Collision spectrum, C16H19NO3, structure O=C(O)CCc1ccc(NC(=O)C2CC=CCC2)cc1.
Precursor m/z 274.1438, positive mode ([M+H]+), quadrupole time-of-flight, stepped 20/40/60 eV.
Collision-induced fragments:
214.123 (100, C14H16NO+), 106.065 (96, C7H8N+), 274.144 (78, C16H20NO3+), 118.065 (62, C8H8N+), 192.066 (47, C10H10NO3+), 81.070 (34, C6H9+), 122.060 (29, C7H8NO+), 91.055 (27, C7H7+)
Ion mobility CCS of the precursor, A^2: 169.0
